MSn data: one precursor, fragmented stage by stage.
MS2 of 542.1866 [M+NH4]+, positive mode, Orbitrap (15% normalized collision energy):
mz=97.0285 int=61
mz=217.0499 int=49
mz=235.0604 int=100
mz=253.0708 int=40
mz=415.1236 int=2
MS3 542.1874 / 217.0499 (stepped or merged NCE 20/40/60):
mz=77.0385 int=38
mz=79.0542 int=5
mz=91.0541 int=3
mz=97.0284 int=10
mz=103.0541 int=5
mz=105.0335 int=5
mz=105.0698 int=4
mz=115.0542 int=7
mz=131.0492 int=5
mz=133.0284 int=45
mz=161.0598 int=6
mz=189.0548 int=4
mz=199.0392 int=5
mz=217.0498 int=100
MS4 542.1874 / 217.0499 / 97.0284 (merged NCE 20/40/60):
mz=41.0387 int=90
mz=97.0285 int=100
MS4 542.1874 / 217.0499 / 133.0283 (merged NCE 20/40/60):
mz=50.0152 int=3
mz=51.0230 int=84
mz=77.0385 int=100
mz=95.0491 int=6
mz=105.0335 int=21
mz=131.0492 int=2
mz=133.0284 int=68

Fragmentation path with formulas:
C24H32NO13+, minus C12H23NO9 gives C12H9O4+, minus C7H4O2 gives C5H5O2+
C24H32NO13+, minus C12H23NO9 gives C12H9O4+, minus C4H4O2 gives C8H5O2+
Formula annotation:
C24H28O13
Proposed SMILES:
O=C(OCC1(O)COC(OC2C(Oc3ccc(O)cc3)OC(CO)C(O)C2O)C1O)c1ccc(O)cc1
